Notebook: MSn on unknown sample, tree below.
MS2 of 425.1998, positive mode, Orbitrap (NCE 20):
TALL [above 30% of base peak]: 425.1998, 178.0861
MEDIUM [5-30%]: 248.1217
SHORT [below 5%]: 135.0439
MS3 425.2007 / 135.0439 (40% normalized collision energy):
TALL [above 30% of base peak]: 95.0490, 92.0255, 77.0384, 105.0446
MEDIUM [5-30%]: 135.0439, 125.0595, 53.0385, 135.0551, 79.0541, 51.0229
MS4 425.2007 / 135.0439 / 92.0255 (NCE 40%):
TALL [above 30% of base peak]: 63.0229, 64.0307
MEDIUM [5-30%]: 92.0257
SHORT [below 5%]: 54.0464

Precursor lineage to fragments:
C23H29N4O2S+, minus C15H22N4S gives C8H7O2+, minus C2H3O gives C6H4O+
- which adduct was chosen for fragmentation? [M+H]+
- What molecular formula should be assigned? C23H28N4O2S
- Output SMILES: c1cc(C(=O)NCCN2CCN(c3nc4c(C)c(C)ccc4s3)CC2)ccc1OC
